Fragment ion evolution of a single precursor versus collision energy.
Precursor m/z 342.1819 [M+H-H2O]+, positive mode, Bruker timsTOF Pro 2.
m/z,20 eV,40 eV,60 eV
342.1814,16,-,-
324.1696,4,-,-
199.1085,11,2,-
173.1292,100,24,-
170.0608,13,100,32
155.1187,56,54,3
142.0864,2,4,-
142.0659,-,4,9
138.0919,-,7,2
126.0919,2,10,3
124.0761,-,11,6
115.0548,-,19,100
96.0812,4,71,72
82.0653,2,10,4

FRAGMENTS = 155.1187 C8H15N2O+, 124.0761 C7H10NO+, 96.0812 C6H10N+
FORMULA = C19H25N3O4
SMILES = COC(=O)c1cccc(NC(=O)CN2C(C(N)=O)CC3CCCCC32)c1
